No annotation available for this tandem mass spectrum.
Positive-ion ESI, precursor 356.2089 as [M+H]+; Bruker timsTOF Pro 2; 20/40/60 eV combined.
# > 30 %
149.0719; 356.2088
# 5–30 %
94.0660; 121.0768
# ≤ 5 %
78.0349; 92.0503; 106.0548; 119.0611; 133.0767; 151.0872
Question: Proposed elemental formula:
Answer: C19H25N5O2
Question: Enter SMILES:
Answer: C(C)c1nnc(C23CCCC2CN(C(=O)c2cnccc2N(C)C)C3)o1
